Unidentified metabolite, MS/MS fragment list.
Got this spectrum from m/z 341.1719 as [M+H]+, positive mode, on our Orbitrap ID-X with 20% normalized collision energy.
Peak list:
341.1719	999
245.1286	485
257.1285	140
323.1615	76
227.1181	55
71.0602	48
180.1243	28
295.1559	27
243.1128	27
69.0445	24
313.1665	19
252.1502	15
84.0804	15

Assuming [M+H]+, subtracting the adduct gives 341.1719 - 1.0073 = 340.1646 Da for the neutral.
5 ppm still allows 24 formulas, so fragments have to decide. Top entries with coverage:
C17H20N6O2 -0.4 ppm, 100%
C9H22ClFN10O -1.3 ppm, 95%
C14H21FN6O3 -3.8 ppm, 92%
Result: C17H20N6O2 explains the most MS/MS signal at -0.4 ppm, RDBE 11.
Fragment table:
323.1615 C17H19N6O+, loss of water (H2O)
257.1285 C15H17N2O2+, loss of C2H4N4
245.1286 C14H17N2O2+, loss of C3H4N4
227.1181 C14H15N2O+, loss of C3H6N4O
Substructures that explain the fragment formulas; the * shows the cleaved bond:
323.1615 *C(=O)c1ccc2[nH]cc(C3CCN(Cc4nnn(C)n4)CC3)c2c1
257.1285 *CN1CCC(c2c[nH]c3ccc(C(=O)O)cc23)CC1
245.1286 *N1CCC(c2c[nH]c3ccc(C(=O)O)cc23)CC1
227.1181 *C(=O)c1ccc2[nH]cc(C3CCN(*)CC3)c2c1
So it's Cn1nnc(CN2CCC(c3c[nH]c4ccc(C(=O)O)cc34)CC2)n1, which fits C17H20N6O2.
